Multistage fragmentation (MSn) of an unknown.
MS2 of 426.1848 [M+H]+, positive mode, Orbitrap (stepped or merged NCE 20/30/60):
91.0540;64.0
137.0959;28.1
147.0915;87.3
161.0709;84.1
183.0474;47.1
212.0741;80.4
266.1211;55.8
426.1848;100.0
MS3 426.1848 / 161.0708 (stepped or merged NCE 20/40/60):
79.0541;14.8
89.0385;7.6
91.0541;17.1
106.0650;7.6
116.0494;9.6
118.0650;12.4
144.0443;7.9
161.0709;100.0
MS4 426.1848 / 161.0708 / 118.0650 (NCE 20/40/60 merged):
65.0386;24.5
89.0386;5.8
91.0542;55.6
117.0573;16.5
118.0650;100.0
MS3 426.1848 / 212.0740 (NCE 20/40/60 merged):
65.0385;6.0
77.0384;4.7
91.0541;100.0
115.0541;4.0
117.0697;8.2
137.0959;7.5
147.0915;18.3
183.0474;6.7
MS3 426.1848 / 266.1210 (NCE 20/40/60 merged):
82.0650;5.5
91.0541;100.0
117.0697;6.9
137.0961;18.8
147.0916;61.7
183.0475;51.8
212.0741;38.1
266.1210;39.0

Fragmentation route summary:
C23H28N3O3S+, minus C14H19NO2S gives C9H9N2O+, minus CHNO gives C8H8N+
C23H28N3O3S+, minus C13H14N2O gives C10H14NO2S+
C23H28N3O3S+, minus C9H8N2O gives C14H20NO2S+
Predicted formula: C23H27N3O3S
Identify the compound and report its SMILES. CCCc1ccc(S(=O)(=O)N2CCC(n3cnc4c(C)cccc4c3=O)CC2)cc1
Name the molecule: 8-METHYL-3-[1-(4-PROPYLBENZENESULFONYL)PIPERIDIN-4-YL]-3,4-DIHYDROQUINAZOLIN-4-ONE
